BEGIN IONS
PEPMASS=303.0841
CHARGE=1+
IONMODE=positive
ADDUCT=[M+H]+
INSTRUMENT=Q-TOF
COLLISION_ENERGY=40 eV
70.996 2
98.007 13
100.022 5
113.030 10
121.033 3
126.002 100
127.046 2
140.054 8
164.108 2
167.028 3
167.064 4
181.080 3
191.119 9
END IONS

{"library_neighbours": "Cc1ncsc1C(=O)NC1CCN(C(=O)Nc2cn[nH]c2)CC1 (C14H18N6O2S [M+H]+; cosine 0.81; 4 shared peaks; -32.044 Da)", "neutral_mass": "302.0759", "candidate_formulas": "C12H18N2O3S2 (+3.1 ppm), C9H17ClF2N4OS (-3.8 ppm), C13H19O4PS (+8.8 ppm); 59 CHNOPSFCl formulas within 10 ppm", "formula": "C12H18N2O3S2", "precursor_ion": "C12H19N2O3S2+", "fragments": "167.064 C8H11N2S+, 126.002 C5H4NOS+, 113.030 C5H7NS+, 100.022 C4H6NS+, 98.007 C4H4NS+", "smiles": "Cc1ncsc1C(=O)N(C(C)CS(C)(=O)=O)C1CC1"}
